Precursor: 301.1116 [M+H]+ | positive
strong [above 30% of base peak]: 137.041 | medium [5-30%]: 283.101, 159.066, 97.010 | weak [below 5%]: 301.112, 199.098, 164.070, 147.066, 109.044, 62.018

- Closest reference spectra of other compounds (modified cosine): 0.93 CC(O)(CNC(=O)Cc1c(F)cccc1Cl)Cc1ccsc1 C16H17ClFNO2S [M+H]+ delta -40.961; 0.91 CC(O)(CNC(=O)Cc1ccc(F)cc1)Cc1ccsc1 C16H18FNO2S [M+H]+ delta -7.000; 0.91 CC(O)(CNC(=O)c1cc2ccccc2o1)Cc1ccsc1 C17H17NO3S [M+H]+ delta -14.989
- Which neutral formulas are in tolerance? C15H16N4OS (-0.5 ppm), C7H18ClFN8S (-1.5 ppm), C10H16F4N4S (+3.8 ppm), C10H20O10 (-4.4 ppm), C12H23ClFO3P (-4.7 ppm); 20 CHNOPSFCl formulas within 5 ppm
- Which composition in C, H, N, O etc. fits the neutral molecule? C15H16N4OS
- What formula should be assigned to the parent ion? C15H17N4OS+
- Functional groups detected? alcohol, pyridine, thiophene, pyrimidine
- Putative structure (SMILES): CC(O)(CNc1ncnc2cnccc12)Cc1ccsc1
- MS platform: Orbitrap ID-X
- Which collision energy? 30% (normalized)
